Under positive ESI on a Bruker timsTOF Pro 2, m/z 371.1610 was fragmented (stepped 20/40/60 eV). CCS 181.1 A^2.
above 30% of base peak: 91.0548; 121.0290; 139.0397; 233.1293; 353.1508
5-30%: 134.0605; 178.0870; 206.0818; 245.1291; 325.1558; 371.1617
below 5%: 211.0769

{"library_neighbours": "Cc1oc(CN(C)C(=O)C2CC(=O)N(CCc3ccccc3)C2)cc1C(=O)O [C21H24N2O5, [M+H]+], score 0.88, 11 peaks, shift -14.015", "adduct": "[M+H]+", "formula": "C20H22N2O5", "neutral_losses": "H2O (water) to 353.1508", "diagnostic_ions": "91.0548 = benzyl/tropylium", "smiles": "Cc1oc(CN(C)C(=O)C2CC(=O)N(Cc3ccccc3)C2)cc1C(=O)O"}
